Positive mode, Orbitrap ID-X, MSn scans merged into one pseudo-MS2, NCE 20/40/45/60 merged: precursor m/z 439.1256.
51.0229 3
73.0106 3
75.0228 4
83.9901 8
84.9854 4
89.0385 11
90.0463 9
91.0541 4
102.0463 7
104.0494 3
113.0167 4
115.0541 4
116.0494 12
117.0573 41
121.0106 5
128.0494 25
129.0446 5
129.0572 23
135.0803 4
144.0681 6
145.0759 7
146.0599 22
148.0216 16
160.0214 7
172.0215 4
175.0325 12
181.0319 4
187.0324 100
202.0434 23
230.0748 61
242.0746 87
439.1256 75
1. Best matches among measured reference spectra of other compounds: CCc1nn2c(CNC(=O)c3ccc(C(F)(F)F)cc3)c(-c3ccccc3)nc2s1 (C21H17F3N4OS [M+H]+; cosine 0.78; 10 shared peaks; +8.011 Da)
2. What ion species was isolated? [M+H]+
3. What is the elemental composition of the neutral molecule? C22H22N4O2S2
4. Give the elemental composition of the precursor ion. C22H23N4O2S2+
5. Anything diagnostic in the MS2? 91.0541 = benzyl/tropylium
6. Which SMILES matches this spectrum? CCc1nn2c(CNS(=O)(=O)c3ccc4c(c3)CCC4)c(-c3ccccc3)nc2s1
7. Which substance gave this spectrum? N-({2-ETHYL-6-PHENYLIMIDAZO[2,1-B][1,3,4]THIADIAZOL-5-YL}METHYL)-2,3-DIHYDRO-1H-INDENE-5-SULFONAMIDE
